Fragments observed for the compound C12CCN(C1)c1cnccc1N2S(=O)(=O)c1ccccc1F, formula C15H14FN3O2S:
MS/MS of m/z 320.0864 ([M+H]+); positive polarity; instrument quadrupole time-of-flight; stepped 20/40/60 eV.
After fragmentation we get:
HIGH, over 30%: 132.056, 320.088 | MID, 5 to 30%: 161.095, 160.087
CCS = 165.6
